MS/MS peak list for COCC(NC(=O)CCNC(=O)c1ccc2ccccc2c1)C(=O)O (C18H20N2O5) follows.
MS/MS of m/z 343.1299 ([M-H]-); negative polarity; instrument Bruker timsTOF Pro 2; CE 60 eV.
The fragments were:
96.045 100
127.055 23
69.034 12
118.050 8
84.047 6
179.083 6
196.080 5
94.029 4
